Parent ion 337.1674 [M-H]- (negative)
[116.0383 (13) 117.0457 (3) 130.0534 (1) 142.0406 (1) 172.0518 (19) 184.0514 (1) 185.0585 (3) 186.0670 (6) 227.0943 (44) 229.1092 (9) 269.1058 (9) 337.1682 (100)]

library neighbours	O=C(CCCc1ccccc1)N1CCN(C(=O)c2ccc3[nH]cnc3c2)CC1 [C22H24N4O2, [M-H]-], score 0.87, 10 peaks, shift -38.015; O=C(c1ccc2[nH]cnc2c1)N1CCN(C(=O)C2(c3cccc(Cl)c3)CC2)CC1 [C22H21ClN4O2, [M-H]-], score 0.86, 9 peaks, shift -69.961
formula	C19H22N4O2
smiles	C1(CC(=O)N2CCN(C(=O)c3ccc4[nH]cnc4c3)CC2)C=CCC1
name	1-[4-(1H-1,3-benzodiazole-5-carbonyl)piperazin-1-yl]-2-(cyclopent-2-en-1-yl)ethan-1-one
instrument	Bruker timsTOF Pro 2
collision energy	stepped 20/40/60 eV
ccs	193.5
